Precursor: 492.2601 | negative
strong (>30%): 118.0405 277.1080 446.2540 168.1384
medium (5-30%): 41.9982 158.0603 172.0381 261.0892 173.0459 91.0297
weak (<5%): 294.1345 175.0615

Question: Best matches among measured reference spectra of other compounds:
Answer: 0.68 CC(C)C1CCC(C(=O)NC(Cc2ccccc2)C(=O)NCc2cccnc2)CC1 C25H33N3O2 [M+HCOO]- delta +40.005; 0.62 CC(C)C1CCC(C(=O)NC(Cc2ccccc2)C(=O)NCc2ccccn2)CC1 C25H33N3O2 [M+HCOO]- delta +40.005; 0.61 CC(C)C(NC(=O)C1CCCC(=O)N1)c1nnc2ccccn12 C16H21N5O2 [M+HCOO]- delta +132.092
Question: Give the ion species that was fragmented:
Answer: [M+HCOO]-
Question: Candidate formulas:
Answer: C17H39ClFN5O5 (-1.1 ppm), C23H37ClF3N3 (-2.0 ppm), C20H40F3NO4S (-2.5 ppm), C26H33N5O2 (-3.4 ppm); 35 CHNOPSFCl formulas within 5 ppm
Question: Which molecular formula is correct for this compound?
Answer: C26H33N5O2
Question: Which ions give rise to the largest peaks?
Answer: 446.2540 C26H32N5O2-, 277.1080 C16H13N4O-, 118.0405 C6H4N3-
Question: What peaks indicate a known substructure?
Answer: 41.9982 = cyanate
Question: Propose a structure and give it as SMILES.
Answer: CC(C)C1CCC(C(=O)NC(Cc2ccccc2)C(=O)NCc2nnc3ccccn23)CC1
Question: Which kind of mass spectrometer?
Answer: Orbitrap ID-X, MSn scans merged into one pseudo-MS2
Question: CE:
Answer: NCE 15/20/40/60 merged
